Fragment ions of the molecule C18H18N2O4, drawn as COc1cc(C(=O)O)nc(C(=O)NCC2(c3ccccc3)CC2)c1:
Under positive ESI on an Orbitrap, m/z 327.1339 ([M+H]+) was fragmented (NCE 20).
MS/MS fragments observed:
327.134 8 C18H19N2O4+
309.124 2 C18H17N2O3+
197.056 90 C8H9N2O4+
170.045 3
131.086 100 C10H11+
103.054 7 C8H7+
91.054 3 C7H7+
